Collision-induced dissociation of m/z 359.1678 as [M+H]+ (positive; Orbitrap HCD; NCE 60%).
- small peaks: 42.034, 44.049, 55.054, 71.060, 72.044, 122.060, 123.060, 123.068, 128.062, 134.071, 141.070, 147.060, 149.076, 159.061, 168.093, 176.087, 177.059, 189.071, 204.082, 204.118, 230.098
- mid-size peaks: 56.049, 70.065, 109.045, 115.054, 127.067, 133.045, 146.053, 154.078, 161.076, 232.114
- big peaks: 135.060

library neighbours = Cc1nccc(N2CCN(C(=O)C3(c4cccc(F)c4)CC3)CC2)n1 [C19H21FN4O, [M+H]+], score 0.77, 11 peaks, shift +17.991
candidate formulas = C19H20F2N4O (0.0 ppm), C21H26O3S (+0.7 ppm), C11H27FN6O2S2 (-4.4 ppm); 35 CHNOPSFCl formulas within 5 ppm
formula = C19H20F2N4O
fragments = 232.114 C14H15FNO+; 154.078 C7H9FN3+; 135.060 C9H8F+; 115.054 C9H7+; 70.065 C4H8N+
smiles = Cc1ncnc(N2CCN(C(=O)C3(c4ccc(F)cc4)CC3)CC2)c1F
